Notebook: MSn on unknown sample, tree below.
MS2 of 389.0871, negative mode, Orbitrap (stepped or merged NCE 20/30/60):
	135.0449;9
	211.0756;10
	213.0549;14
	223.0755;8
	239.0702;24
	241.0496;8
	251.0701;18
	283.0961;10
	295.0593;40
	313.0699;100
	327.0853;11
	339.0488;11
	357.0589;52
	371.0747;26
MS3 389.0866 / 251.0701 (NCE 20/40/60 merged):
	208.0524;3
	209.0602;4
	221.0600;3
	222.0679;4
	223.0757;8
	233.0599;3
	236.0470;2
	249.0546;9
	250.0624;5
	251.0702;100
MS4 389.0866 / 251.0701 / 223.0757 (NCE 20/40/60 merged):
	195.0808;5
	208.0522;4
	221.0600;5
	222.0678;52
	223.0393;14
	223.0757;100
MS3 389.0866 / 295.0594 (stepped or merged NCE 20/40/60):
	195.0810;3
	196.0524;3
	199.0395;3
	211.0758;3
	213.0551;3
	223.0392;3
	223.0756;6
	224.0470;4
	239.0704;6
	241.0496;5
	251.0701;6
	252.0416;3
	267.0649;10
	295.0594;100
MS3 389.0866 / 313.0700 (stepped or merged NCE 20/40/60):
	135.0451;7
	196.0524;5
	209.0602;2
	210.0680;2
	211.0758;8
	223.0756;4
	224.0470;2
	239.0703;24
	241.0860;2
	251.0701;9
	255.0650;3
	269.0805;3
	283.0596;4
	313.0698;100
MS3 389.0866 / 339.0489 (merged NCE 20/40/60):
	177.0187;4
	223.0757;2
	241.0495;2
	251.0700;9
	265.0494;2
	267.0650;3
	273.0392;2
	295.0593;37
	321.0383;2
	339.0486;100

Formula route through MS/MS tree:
C19H17O9-, minus C2H6O4 gives C17H11O5-
C19H17O9-, minus C2H4O3 gives C17H13O6-
C19H17O9-, minus CH6O2 gives C18H11O7-
What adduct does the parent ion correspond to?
[M-H]-
Molecular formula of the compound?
C19H18O9
Predicted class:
Depsides and depsidones
Can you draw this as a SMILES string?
COCc1c(O)c(C(=O)O)c(C)c2c1OC(=O)c1c(C)cc(O)c(CO)c1O2
